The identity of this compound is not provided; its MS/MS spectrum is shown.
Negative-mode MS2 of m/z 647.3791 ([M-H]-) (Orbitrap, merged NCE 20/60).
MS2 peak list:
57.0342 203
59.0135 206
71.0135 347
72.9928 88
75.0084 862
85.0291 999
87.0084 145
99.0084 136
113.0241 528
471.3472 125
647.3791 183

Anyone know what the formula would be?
C36H56O10
Structure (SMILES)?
CC1(C)CCC2(C(=O)O)CCC3(C)C(=CCC4C5(C)CCC(OC6OC(C(=O)O)C(O)C(O)C6O)C(C)(CO)C5CCC43C)C2C1
Which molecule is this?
Olean-12-en-28-oic acid, 3-(beta-D-glucopyranuronosyloxy)-23-hydroxy-, (3beta,5xi,9xi,18xi)-
Typical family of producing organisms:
Araliaceae
